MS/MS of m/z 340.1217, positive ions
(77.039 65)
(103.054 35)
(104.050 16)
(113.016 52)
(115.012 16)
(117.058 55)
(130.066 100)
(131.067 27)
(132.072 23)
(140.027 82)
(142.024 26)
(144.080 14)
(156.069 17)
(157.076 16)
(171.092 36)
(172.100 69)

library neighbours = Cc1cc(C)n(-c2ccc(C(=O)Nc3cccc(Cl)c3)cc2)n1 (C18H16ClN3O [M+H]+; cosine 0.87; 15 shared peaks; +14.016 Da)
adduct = [M+H]+
neutral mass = 339.1138
formula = C19H18ClN3O
groups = amide, benzene ring, pyrazole, aryl chloride
smiles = c1cc(-n2nc(C)cc2C)ccc1C(=O)Nc1ccc(C)cc1Cl
instrument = Bruker timsTOF Pro 2
collision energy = 60 eV
ccs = 191.3
